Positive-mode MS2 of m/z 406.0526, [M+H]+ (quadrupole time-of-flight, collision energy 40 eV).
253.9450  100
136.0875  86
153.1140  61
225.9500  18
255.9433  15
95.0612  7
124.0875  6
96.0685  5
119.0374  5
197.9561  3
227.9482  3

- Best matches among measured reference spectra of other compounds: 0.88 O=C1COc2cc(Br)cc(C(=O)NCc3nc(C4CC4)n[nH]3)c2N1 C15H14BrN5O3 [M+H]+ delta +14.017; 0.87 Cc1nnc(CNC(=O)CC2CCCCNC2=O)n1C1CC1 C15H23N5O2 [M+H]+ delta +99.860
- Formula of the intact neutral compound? C16H16BrN5O3
- Structural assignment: Cn1nc(C2CC2)nc1CNC(=O)c1cc(Br)cc2c1NC(=O)CO2
